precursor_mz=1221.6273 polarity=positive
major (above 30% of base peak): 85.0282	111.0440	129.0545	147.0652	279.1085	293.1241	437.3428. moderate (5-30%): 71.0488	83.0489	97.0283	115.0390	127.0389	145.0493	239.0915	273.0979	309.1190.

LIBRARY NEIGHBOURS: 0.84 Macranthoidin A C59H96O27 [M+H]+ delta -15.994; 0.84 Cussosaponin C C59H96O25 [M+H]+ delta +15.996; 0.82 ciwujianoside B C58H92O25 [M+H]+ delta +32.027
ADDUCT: [M+H]+
NEUTRAL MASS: 1220.6190
FORMULA: C59H96O26
FRAGMENTS: 309.1190 C12H21O9+; 293.1241 C12H21O8+; 279.1085 C11H19O8+; 147.0652 C6H11O4+; 129.0545 C6H9O3+; 127.0389 C6H7O3+; 111.0440 C6H7O2+; 85.0282 C4H5O2+
CLASS: Lipids and lipid-like molecules > Prenol lipids > Terpene glycosides
NP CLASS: Terpenoids > Triterpenoids
NAME: Anemoside B4
SMILES: C=C(C)C1CCC2(C(=O)OC3OC(COC4OC(CO)C(OC5OC(C)C(O)C(O)C5O)C(O)C4O)C(O)C(O)C3O)CCC3(C)C(CCC4C5(C)CCC(OC6OCC(O)C(O)C6OC6OC(C)C(O)C(O)C6O)C(C)(CO)C5CCC43C)C12
INSTRUMENT: Orbitrap ID-X
COLLISION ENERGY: NCE 20
